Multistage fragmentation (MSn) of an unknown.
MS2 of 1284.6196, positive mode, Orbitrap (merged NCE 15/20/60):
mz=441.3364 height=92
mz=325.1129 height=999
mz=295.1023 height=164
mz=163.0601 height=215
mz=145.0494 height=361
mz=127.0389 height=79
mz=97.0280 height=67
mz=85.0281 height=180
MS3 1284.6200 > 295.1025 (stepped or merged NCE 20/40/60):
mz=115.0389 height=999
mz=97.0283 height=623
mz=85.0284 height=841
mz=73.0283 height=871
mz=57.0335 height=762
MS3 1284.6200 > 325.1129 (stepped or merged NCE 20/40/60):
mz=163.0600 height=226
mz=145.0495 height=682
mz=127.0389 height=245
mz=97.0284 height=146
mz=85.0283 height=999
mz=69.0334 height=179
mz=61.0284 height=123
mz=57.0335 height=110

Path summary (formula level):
C59H98NO29+ -(C48H79NO20)-> C11H19O9+
C59H98NO29+ -(C47H77NO19)-> C12H21O10+
1. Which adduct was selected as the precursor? [M+NH4]+
2. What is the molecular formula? C59H94O29
3. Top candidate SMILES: OCC1OC(OC2C(OCC3OC(OC(=O)C45CCC(C)(C)CC4C4=CCC6C7(C)CCC(OC8OCC(O)C(O)C8O)C(C)(C(=O)O)C7CCC6(C)C4(C)CC5)C(O)C(OC4OC(CO)C(O)C(O)C4O)C3O)OC(CO)C(O)C2O)C(O)C(O)C1O
4. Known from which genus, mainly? Dianthus
